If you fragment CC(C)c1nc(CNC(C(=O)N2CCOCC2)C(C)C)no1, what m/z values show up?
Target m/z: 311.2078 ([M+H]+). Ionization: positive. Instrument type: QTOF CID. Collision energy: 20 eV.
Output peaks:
196.1454[1000];100.0758[198];311.2088[167];84.0809[94];199.1446[77];126.1030[77];109.0764[23]
Collision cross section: 177.1
